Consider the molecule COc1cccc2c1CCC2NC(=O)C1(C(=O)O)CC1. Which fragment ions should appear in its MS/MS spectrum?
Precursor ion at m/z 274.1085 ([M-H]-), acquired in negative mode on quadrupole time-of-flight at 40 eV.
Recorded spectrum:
mzs <- c(214.0860, 213.0796, 212.0714, 200.0726, 160.0772, 159.0446, 146.0614, 145.0660, 145.0524, 144.0450, 143.0503, 131.0373, 130.0423, 84.0448, 83.0490)
intensities <- c(13, 16, 2, 5, 3, 3, 100, 9, 23, 34, 3, 7, 72, 40, 4)
assignment <- c("C13H12NO2-", "C13H11NO2-", "C13H10NO2-", "C12H10NO2-", "C10H10NO-", "C10H7O2-", "C9H8NO-", "C10H9O-", NA, "C9H6NO-", "C10H7O-", "C8H5NO-", "C9H6O-", "C4H6NO-", NA)
Ion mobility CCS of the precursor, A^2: 172.3
